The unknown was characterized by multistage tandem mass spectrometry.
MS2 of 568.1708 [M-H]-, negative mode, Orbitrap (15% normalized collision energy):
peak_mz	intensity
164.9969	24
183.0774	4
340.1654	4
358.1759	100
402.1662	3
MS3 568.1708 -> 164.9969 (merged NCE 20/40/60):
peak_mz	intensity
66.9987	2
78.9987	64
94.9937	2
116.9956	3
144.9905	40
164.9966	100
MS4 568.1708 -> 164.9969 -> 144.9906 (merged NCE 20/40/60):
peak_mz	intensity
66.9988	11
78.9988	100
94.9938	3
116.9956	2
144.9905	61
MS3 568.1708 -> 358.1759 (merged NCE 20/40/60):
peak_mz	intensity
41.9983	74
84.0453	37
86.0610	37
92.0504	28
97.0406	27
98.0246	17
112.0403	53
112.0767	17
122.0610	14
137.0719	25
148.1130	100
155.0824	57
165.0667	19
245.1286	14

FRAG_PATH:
C26H26F4N3O7- -(C20H25N3O6)-> C6HF4O-
1. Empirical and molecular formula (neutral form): C26H27F4N3O7
2. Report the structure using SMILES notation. Fc1cc(F)c(F)c(OCC(=O)C(CC(=O)O)NC(=O)C(C)NC(=O)C(=O)Nc2ccccc2C(C)(C)C)c1F
3. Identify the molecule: Emricasan
